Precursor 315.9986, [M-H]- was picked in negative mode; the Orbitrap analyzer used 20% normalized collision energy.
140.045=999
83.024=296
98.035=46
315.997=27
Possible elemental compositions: C11H12ClN3O2S2 (-0.2 ppm), C10H14Cl2FNO3S (+1.0 ppm), C15H6F2NO3P (+1.7 ppm), C19H8ClNS (-2.3 ppm); 38 CHNOPSFCl formulas within 5 ppm. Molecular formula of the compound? C11H12ClN3O2S2. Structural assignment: CC(=O)NC1=NN(C(C)=O)C(C)(c2ccc(Cl)s2)S1.
